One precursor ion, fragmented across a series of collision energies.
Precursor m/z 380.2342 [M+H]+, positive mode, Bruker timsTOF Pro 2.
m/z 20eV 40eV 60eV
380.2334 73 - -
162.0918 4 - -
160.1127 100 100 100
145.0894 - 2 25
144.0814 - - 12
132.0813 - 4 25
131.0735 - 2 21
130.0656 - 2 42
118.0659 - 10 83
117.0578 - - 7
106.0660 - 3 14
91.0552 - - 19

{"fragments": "160.1127 C11H14N+; 145.0894 C10H11N+; 144.0814 C10H10N+; 132.0813 C9H10N+; 131.0735 C9H9N+; 130.0656 C9H8N+; 118.0659 C8H8N+; 106.0660 C7H8N+", "formula": "C23H29N3O2", "smiles": "CCNC(=O)c1ccc(CNC(=O)CCN2c3ccccc3CCC2C)cc1"}
